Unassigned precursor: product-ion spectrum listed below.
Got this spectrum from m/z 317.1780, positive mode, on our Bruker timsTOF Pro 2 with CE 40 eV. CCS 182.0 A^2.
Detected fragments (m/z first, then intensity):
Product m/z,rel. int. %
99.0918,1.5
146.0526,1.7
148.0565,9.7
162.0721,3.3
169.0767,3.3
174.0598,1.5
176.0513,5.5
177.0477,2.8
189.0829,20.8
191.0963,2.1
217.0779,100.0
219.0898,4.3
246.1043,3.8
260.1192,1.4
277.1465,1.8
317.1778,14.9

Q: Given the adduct [M+H]+, what is the neutral mass? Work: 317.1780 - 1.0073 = 316.1707 Da.
Neutral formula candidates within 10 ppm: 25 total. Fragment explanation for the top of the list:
C9H23ClF2N8 +1.6 ppm, 73%
C17H21FN4O +2.5 ppm, 94%
C9H25FN6O3S +4.5 ppm, 88%
C20H20N4 +6.1 ppm, 72%
C10H18F2N10 +7.4 ppm, 91%
Result: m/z 177.0477 explained (C9H6FN2O+, C17H21FN4O); not explained (C10H18F2N10).
We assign C17H21FN4O, which fits the MS/MS peaks best (+2.5 ppm; RDBE = 9).
Taking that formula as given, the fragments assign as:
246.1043 C13H13FN3O+, loss of C4H9N
217.0779 C12H10FN2O+, loss of C5H12N2
189.0829 C11H10FN2+, loss of C6H12N2O
176.0513 C10H7FNO+, loss of C7H15N3
148.0565 C9H7FN+, loss of C8H15N3O
For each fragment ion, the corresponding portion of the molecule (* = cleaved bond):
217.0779 *C(=O)c1ccc(-n2nc(C)cc2C)c(F)c1
189.0829 *c1ccc(-n2nc(C)cc2C)c(F)c1
Annotated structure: 1-[4-(3,5-dimethyl-1H-pyrazol-1-yl)-3-fluorobenzoyl]-3-methylpiperazine (C17H21FN4O), Cc1cc(C)n(-c2ccc(C(=O)N3CCNC(C)C3)cc2F)n1
